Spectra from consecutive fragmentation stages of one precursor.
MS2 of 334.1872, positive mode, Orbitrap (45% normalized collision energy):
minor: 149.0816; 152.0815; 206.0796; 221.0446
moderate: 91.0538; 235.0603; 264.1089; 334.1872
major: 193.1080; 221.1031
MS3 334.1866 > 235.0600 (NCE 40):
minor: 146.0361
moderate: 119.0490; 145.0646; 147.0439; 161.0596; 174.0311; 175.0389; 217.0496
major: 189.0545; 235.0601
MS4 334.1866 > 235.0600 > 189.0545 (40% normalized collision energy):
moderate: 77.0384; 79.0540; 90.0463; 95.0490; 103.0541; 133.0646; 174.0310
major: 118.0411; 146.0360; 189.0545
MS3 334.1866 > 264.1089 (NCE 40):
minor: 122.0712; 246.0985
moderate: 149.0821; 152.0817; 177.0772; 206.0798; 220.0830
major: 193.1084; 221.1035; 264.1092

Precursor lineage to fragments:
C16H24N5O3+ -(C5H10)-> C11H14N5O3+
Question: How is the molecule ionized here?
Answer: [M+H]+
Question: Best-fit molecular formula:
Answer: C16H23N5O3
Question: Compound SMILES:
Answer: Cc1cn2c3c(=O)n(CCC(C)C)c(=O)n(C)c3nc2n1CCO
Question: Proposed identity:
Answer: 8-(2-hydroxyethyl)-3-isopentyl-1,7-dimethyl-1H-imidazo[2,1-f]purine-2,4(3H,8H)-dione
